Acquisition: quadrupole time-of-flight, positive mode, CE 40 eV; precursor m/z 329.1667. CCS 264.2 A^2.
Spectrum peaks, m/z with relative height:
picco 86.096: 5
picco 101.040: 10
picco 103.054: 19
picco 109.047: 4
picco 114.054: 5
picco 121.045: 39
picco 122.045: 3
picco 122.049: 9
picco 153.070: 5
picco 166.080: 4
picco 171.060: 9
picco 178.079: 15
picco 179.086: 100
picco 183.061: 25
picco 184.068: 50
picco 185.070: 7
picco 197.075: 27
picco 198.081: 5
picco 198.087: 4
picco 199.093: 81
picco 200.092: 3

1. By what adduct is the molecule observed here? [M+H]+
2. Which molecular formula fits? C19H21FN2O2
3. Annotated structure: c1ccccc1CC(NC(=O)C(C)CC(N)=O)c1ccccc1F
